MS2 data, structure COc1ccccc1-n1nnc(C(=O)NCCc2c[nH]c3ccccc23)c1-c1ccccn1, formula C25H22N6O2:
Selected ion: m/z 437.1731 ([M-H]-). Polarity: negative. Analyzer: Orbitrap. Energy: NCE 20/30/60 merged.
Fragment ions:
Peak m/z	I(rel)
208.063	100
241.108	53
209.071	51
437.172	43
117.045	27
237.077	26
84.020	24
41.998	17
223.087	8
